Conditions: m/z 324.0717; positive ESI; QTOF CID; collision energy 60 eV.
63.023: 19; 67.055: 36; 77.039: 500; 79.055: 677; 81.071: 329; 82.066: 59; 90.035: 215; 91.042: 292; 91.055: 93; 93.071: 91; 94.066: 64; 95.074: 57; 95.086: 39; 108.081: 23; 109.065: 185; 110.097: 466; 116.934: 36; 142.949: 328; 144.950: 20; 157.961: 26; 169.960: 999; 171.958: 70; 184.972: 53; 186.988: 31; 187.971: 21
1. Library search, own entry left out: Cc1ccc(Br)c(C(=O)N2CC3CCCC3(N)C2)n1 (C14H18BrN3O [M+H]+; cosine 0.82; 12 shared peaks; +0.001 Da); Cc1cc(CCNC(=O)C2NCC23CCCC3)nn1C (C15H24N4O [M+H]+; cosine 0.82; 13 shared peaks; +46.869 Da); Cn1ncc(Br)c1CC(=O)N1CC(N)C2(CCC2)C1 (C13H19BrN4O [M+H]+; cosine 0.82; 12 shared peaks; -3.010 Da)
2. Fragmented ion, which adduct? [M+H]+
3. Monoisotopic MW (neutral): 323.0633
4. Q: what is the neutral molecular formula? C14H18BrN3O
5. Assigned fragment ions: 169.960 C6H5BrN+; 79.055 C6H7+; 77.039 C6H5+
6. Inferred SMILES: O=C(NCc1ccc(Br)cn1)C1NCC12CCCC2
